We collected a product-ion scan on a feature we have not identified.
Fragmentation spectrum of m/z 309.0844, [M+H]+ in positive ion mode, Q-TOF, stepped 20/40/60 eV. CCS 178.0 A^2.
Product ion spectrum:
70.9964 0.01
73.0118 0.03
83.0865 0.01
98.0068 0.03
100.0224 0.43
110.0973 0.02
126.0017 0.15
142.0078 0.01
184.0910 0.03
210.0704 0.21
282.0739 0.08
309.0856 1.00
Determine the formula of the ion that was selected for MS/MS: C13H17N4OS2+. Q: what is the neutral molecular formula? C13H16N4OS2. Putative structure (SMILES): C1CCCC1Cc1nnc(NC(=O)c2scnc2C)s1.
